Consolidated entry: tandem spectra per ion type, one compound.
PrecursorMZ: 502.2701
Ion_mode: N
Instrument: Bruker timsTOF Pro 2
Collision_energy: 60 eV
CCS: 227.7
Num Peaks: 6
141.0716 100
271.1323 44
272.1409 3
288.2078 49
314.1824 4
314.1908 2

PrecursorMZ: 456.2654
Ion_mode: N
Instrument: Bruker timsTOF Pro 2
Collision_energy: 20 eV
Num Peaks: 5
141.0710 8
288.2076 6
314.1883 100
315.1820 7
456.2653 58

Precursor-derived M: 457.2719 from 502.2701 as [M+HCOO]-; 457.2727 from 456.2654 as [M-H]-.
formula	C29H35N3O2
fragments	from the [M-H]- precursor, 314.1883 C18H24N3O2-, 288.2076 C17H26N3O-, 141.0710 C11H9-
smiles	CC(C)C(NC(=O)Cc1cccc2ccccc12)C(=O)NC1CCN(Cc2ccccc2)CC1
